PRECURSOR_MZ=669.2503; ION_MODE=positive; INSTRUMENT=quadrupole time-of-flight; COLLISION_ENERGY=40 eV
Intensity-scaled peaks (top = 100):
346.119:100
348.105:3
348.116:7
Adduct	[2M+Na]+
Formula	C15H21N3O3S
Fragments	346.119 C15H21N3NaO3S+
